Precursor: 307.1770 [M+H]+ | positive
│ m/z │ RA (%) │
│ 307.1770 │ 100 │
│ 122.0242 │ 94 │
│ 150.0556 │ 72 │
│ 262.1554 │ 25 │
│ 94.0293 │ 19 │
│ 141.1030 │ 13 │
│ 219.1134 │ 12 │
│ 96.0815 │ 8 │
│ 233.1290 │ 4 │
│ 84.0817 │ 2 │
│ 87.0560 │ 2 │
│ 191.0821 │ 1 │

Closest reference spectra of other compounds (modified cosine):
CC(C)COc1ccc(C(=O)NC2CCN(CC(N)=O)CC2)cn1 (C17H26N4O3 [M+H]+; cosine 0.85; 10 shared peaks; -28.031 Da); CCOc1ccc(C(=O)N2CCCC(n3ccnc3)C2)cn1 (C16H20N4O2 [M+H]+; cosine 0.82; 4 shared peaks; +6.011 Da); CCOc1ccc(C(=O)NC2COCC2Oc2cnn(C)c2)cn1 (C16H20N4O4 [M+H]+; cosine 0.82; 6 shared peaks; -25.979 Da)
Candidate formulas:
C15H22N4O3 (+1.7 ppm), C13H24F2N4S (+2.4 ppm), C14H26O7 (+6.1 ppm), C15H22F4N2 (-7.1 ppm), C12H26N4O3S (-9.3 ppm); 15 CHNOPSFCl formulas within 10 ppm
Which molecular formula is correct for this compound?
C15H22N4O3
Identify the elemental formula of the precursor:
C15H23N4O3+
Identify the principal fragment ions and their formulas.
262.1554 C14H20N3O2+, 150.0556 C8H8NO2+, 122.0242 C6H4NO2+
Diagnostic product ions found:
84.0817 = tetrahydropyridinium (piperidine type)
What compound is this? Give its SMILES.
CCOc1ccc(C(=O)NC2CCN(CC(N)=O)CC2)cn1
Compound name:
N-[1-(carbamoylmethyl)piperidin-4-yl]-6-ethoxypyridine-3-carboxamide
Instrument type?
Bruker timsTOF Pro 2
Energy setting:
stepped 20/40/60 eV
Collision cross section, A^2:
178.9
